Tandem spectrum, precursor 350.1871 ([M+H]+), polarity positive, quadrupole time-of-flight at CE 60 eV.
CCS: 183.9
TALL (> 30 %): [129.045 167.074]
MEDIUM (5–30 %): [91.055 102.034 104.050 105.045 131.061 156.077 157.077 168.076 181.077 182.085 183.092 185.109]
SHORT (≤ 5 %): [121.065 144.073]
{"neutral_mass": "349.1790", "precursor_ion": "C21H24N3O2+", "fragments": "183.092 C12H11N2+, 182.085 C12H10N2+, 167.074 C12H9N+, 157.077 C10H9N2+, 131.061 C8H7N2+, 129.045 C8H5N2+, 102.034 C7H4N+, 91.055 C7H7+", "diagnostic_ions": "91.055 = benzyl/tropylium", "formula": "C21H23N3O2", "name": "N-[1-(2-cyanophenyl)piperidin-4-yl]-2-methoxy-2-phenylacetamide", "smiles": "COC(C(=O)NC1CCN(c2ccccc2C#N)CC1)c1ccccc1"}
